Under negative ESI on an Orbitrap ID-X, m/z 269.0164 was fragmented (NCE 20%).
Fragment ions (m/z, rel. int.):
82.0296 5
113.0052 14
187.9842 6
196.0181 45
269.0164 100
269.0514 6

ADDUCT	[M-H]-
CANDIDATE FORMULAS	C19H7Cl (+0.2 ppm), C6H8F2N4O4S (+0.9 ppm), C14H4F2N2O2 (-1.5 ppm), C5H10ClF3N2O5 (+2.4 ppm), C9H10N4O2S2 (-3.1 ppm); 24 CHNOPSFCl formulas within 5 ppm
FORMULA	C9H10N4O2S2
PRECURSOR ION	C9H9N4O2S2-
FRAGMENTS	113.0052 C3H3N3S-
SMILES	O=S(=O)(Nc1nnc(C)s1)c1ccc(N)cc1
NAME	sulfamethizole
